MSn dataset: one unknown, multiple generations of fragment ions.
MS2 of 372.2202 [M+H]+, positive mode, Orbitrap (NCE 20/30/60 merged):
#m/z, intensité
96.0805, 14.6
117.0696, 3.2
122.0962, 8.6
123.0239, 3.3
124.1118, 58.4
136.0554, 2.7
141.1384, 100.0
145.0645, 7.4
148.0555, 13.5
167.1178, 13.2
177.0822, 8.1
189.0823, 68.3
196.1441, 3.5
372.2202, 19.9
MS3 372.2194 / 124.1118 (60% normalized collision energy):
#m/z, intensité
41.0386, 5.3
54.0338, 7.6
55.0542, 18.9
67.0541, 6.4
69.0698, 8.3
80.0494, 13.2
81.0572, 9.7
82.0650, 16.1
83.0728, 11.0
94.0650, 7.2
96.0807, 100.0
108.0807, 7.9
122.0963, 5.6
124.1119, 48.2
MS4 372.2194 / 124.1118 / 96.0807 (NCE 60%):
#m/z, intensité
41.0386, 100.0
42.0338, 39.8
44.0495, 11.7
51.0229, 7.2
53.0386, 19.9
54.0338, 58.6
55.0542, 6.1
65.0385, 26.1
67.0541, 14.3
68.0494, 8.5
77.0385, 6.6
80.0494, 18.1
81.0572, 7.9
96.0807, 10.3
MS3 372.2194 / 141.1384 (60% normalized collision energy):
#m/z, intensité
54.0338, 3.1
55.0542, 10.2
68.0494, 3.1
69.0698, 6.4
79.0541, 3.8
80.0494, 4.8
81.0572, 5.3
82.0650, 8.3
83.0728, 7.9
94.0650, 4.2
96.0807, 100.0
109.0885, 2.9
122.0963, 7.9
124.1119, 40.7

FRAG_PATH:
C20H27FN5O+, minus C12H13FN4O gives C8H14N+, minus C2H4 gives C6H10N+
C20H27FN5O+, minus C12H10FN3O gives C8H17N2+
Q: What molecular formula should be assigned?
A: C20H26FN5O
Q: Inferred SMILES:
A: Cc1nn(-c2ccc(F)cc2)cc1CNC(=O)NC1CCN2CCCCC12
